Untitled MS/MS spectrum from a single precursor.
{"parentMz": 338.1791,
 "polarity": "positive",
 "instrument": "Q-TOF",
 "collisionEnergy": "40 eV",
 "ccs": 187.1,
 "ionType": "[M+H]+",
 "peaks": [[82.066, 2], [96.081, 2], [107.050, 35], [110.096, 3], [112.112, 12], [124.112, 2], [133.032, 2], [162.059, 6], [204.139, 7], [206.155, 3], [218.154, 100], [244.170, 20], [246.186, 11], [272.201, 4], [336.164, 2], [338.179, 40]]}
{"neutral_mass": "337.1712", "precursor_ion": "C18H28NO3S+", "diagnostic_ions": "107.050 = hydroxybenzyl", "formula": "C18H27NO3S", "smiles": "O=S1(=O)CCCC1CN1CCC(CCc2ccc(O)cc2)CC1", "name": "2-({4-[2-(4-hydroxyphenyl)ethyl]piperidin-1-yl}methyl)-1lambda6-thiolane-1,1-dione"}
